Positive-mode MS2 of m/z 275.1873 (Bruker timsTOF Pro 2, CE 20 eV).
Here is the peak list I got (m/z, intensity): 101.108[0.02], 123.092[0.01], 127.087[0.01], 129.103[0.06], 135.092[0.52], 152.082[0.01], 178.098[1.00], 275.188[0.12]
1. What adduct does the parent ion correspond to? [M+H]+
2. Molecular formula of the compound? C15H22N4O
3. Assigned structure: C=CCN(CC=C)C(=O)NCc1cn2c(n1)CCCC2
